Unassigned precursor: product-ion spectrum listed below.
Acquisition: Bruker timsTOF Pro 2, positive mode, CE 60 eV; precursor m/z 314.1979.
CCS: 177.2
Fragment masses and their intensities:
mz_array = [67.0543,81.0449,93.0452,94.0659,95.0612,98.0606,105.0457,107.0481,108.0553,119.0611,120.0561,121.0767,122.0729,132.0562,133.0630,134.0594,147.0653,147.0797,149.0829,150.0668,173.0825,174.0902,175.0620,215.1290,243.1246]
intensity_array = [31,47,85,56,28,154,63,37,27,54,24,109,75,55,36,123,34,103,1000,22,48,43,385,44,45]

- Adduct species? [M+H]+
- Enter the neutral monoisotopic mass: 313.1903
- Can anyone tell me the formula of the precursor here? C17H24N5O+
- What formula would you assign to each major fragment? 149.0829 C7H9N4+, 134.0594 C8H8NO+, 98.0606 C5H8NO+
- Deduce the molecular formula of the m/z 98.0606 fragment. C5H8NO+
- If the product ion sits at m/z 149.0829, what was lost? C10H15NO
- What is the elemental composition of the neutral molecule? C17H23N5O
- Index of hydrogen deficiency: 9
- What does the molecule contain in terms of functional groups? amide; aniline nitrogen; pyridine; pyrrolidine; pyrazole
- Best-matching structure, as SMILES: Cn1ncc2c(NC3CCC(C(=O)N4CCCC4)C3)ccnc21
